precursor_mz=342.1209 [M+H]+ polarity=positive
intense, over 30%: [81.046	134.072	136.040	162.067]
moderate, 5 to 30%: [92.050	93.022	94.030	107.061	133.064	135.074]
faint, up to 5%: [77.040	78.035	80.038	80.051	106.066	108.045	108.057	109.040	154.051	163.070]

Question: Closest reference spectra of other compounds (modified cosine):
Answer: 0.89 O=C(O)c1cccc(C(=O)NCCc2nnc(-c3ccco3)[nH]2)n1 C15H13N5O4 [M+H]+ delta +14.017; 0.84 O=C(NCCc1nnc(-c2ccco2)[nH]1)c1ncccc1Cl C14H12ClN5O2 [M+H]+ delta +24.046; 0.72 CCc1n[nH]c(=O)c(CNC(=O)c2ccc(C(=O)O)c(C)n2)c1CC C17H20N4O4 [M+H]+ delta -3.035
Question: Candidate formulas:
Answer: C16H15N5O4 (+3.6 ppm), C14H25Cl2NO4 (-7.2 ppm), C15H20ClF4NO (-9.8 ppm); 62 CHNOPSFCl formulas within 10 ppm
Question: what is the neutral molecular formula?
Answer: C16H15N5O4
Question: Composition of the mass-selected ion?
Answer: C16H16N5O4+
Question: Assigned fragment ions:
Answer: 162.067 C8H8N3O+, 136.040 C7H6NO2+, 134.072 C7H8N3+, 94.030 C5H4NO+, 81.046 C4H5N2+
Question: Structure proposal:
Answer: COC(=O)c1ccc(C(=O)NCCc2nnc(-c3ccco3)[nH]2)nc1
Question: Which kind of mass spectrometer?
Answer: Bruker timsTOF Pro 2
Question: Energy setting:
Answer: 60 eV
